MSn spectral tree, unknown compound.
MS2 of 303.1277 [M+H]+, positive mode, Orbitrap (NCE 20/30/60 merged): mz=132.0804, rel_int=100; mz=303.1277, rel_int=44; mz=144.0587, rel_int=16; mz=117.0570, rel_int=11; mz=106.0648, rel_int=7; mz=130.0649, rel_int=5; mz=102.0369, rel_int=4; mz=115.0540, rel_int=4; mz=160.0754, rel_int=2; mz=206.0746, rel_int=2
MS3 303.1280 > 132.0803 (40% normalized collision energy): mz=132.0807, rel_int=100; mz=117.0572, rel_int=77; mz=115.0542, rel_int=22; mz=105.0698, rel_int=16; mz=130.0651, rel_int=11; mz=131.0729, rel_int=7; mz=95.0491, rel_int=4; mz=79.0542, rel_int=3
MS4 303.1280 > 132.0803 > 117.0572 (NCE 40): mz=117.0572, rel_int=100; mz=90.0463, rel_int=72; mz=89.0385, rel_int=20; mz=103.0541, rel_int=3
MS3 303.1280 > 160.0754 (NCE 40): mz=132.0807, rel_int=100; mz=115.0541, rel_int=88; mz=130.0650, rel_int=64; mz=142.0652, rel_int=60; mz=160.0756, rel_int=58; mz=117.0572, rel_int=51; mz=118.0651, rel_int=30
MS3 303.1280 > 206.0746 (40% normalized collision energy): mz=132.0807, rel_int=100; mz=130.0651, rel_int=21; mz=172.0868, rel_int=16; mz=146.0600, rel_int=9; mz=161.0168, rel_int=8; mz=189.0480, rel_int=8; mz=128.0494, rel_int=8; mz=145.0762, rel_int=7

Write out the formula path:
C15H19N4OS+ -(C6H9N3OS)-> C9H10N+ -(CH3)-> C8H7N+
C15H19N4OS+ -(C5H9N3S)-> C10H10NO+
Q: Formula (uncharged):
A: C15H18N4OS
Q: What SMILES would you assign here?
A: CCCc1nsc(NC2CCc3ccccc3NC2=O)n1
